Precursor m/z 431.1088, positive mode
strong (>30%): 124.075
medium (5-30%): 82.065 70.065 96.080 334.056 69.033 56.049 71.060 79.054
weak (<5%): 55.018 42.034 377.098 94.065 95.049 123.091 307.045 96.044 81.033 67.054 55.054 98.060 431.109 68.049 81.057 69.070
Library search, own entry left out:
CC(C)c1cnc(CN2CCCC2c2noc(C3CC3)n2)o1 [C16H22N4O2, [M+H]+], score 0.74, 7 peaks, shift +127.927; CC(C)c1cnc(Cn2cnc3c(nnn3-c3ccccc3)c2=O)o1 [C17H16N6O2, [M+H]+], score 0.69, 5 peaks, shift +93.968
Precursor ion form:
[M+H]+
Molecular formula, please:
C21H17ClF2N4O2
Identify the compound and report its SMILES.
N1(C(=O)C=C)CCN(c2ncnc3c(F)c(-c4c(O)cccc4F)c(Cl)cc23)CC1
Instrument:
Orbitrap ID-X
Collision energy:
45% (normalized)
